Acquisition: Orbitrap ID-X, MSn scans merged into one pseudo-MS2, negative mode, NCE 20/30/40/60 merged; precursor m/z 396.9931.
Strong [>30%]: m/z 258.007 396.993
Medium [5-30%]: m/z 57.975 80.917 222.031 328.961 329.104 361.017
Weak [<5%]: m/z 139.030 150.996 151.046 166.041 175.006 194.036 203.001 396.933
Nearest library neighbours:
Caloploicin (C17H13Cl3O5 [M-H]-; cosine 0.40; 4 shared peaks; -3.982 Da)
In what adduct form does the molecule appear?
[M-H]-
Formula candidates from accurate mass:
C14H12ClN4O4PS (-0.4 ppm), C15H12Cl2N4O3S (-0.9 ppm), C19H8F2N2O2S2 (+2.1 ppm), C11H12F5O6PS (-2.2 ppm); 122 CHNOPSFCl formulas within 5 ppm
Formula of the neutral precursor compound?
C15H12Cl2N4O3S
Exercise: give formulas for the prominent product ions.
361.017 C15H10ClN4O3S-
Elucidated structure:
COCc1nnc(NC(=O)c2c(-c3c(Cl)cccc3Cl)noc2C)s1
